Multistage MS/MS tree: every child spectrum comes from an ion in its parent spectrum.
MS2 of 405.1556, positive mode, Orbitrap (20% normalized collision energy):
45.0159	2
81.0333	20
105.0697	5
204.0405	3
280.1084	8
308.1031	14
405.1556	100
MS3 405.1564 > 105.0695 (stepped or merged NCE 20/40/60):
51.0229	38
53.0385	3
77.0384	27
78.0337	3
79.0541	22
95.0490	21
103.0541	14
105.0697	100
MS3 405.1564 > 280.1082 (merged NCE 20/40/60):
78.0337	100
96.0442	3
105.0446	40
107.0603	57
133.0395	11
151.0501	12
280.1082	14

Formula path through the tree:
C22H21N4O4+ -(C14H12N4O4)-> C8H9+
C22H21N4O4+ -(C6H7NO2)-> C16H14N3O2+
{"adduct": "[M+H]+", "formula": "C22H20N4O4", "smiles": "n1(CCc2ccccc2)c(=O)c2ncccc2n(CC(=O)NCc2ccco2)c1=O"}
